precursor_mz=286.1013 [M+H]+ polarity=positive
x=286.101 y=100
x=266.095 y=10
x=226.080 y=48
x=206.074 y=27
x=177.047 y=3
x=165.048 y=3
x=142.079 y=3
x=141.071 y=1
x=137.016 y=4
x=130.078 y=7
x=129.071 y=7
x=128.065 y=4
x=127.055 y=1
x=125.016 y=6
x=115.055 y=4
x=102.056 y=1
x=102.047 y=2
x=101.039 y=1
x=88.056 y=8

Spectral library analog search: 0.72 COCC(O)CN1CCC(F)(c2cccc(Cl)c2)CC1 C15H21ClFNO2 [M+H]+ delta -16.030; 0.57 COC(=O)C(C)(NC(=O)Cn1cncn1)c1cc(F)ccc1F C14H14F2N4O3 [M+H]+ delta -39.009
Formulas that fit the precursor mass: C12H16FN3O2S (-2.5 ppm), C14H17ClFNO2 (+2.9 ppm), C10H15F4N3S (+6.1 ppm), C15H12FN3O2 (+9.4 ppm); 31 CHNOPSFCl formulas within 10 ppm
Neutral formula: C14H17ClFNO2
Observed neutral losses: FH (hydrogen fluoride) to 266.095, C2H4O2 (acetic acid) to 226.080
Output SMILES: O=C(O)CCN1CCC(F)(c2cccc(Cl)c2)CC1
MS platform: Bruker timsTOF Pro 2
Which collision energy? 20/40/60 eV combined
CCS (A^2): 166.2
